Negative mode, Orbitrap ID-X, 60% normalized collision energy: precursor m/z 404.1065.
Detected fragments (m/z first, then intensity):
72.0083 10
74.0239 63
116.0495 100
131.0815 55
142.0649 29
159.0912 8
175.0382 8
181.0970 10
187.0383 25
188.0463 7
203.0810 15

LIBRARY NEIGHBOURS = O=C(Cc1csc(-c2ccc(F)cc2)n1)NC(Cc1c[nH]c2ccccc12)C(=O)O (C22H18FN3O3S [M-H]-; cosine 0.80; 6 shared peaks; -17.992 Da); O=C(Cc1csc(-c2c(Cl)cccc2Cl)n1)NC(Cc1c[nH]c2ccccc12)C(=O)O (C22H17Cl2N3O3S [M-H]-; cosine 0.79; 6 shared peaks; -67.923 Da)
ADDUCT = [M-H]-
FORMULA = C22H19N3O3S
